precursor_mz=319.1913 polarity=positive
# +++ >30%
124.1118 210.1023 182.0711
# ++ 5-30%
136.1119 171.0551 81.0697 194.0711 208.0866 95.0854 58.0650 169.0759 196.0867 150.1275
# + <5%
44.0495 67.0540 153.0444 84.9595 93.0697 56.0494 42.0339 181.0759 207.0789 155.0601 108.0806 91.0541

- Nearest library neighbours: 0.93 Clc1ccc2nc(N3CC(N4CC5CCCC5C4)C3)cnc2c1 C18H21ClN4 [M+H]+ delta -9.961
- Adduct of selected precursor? [M+H]+
- Computed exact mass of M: 318.1844
- What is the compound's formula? C20H22N4
- Substructures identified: tertiary amine; nitrile; benzene ring; pyridine; pyrrolidine
- SMILES: N#Cc1cc(N2CC(N3CC4CCCC4C3)C2)nc2ccccc12
- MS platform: Orbitrap ID-X
- CE: 60% (normalized)
